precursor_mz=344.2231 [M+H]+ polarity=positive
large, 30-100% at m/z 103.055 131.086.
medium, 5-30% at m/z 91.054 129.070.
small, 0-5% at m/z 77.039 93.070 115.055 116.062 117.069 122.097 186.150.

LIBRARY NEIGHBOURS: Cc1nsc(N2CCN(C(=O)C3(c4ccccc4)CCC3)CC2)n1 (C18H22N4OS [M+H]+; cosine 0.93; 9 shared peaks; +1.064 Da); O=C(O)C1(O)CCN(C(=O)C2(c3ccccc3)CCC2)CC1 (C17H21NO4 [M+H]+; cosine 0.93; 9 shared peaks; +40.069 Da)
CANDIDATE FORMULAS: C18H30FNO4 (-0.2 ppm), C14H29N7OS (+1.1 ppm), C21H29NO3 (+3.1 ppm), C16H27F2N5O (-7.4 ppm); 19 CHNOPSFCl formulas within 10 ppm
FORMULA: C21H29NO3
FRAGMENTS: 131.086 C10H11+, 129.070 C10H9+, 116.062 C9H8+, 103.055 C8H7+, 91.054 C7H7+
SMILES: CCOC1CC(O)C12CCN(C(=O)C1(c3ccccc3)CCC1)CC2
INSTRUMENT: Bruker timsTOF Pro 2
COLLISION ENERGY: 40 eV
CCS: 182.4
